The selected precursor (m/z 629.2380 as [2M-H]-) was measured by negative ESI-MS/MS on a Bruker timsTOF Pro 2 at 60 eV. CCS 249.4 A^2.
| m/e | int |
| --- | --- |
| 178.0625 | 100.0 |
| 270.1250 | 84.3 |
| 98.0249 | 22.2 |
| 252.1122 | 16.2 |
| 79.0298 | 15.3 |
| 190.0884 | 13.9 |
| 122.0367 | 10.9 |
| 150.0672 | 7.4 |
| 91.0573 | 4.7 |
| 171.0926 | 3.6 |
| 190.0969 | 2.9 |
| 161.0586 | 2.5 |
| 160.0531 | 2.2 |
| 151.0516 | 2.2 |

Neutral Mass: 315.1219
Formula: C16H17N3O4
Smiles: n1cc(C(=O)O)ncc1C(=O)NC(C)C(O)Cc1ccccc1
